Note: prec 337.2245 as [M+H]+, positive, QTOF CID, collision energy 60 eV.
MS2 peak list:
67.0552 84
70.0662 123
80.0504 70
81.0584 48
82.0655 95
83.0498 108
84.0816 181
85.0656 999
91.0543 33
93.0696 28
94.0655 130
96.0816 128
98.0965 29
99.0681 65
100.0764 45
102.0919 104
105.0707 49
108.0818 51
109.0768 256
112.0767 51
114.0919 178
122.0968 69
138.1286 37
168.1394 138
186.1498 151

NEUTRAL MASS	336.2161
PRECURSOR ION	C17H29N4O3+
FRAGMENTS	186.1498 C10H20NO2+; 114.0919 C6H12NO+; 109.0768 C6H9N2+; 85.0656 C5H9O+; 84.0816 C5H10N+
FORMULA	C17H28N4O3
RDBE	6
GROUPS	urea, pyrazole
SMILES	Cn1cc(CCNC(=O)N(CC2CCCO2)CC2CCCO2)cn1
